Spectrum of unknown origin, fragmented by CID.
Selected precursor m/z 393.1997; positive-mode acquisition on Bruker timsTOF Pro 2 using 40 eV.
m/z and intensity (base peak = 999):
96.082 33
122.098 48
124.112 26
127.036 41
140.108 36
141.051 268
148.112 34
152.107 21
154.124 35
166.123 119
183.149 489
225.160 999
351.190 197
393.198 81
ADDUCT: [M+H]+
FORMULA: C21H26F2N2O3
SMILES: CC(=O)N1CC2(CCN(C(=O)CCc3cc(F)ccc3F)CC2)C2COCC21
